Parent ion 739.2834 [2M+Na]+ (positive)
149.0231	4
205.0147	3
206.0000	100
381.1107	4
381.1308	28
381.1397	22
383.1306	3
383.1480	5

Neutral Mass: 358.1463
Formula: C18H22N4O2S
Fragments: 206.0000 C6H5N3NaO2S+
Smiles: CC(NC(=O)CSc1nc(N)cc(=O)[nH]1)c1ccc2c(c1)CCCC2
Instrument: Bruker timsTOF Pro 2
Collision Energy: 60 eV
Ccs: 255.6
